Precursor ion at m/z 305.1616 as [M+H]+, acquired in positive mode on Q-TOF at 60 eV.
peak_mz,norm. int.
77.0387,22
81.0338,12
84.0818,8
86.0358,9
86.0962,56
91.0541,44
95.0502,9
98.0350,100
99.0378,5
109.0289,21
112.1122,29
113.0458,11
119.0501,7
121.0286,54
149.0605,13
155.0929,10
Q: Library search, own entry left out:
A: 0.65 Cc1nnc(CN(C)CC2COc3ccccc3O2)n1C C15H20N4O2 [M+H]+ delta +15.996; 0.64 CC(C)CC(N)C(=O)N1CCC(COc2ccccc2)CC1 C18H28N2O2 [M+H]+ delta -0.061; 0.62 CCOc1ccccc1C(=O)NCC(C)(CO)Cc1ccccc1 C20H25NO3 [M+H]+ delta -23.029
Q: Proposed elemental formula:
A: C15H20N4O3
Q: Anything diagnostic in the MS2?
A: 77.0387 = phenyl
Q: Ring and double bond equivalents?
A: 8
Q: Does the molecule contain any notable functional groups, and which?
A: tertiary amine, benzene ring
Q: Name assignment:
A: 5-({[(2,3-dihydro-1,4-benzodioxin-2-yl)methyl](propyl)amino}methyl)-2,3-dihydro-1H-1,2,4-triazol-3-one
Q: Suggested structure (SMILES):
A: CCCN(Cc1nc(=O)[nH][nH]1)CC1COc2ccccc2O1
